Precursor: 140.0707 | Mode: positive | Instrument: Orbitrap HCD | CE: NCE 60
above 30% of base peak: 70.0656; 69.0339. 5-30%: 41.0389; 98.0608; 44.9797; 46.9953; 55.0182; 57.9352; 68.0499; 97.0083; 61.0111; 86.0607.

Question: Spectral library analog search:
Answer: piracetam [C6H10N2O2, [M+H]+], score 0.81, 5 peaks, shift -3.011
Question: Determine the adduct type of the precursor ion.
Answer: [M+H-H2O]+
Question: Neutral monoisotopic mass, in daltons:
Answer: 157.0739
Question: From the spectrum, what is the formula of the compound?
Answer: C7H11NO3
Question: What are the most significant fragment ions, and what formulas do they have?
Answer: 70.0656 C4H8N+, 69.0339 C4H5O+, 41.0389 C3H5+
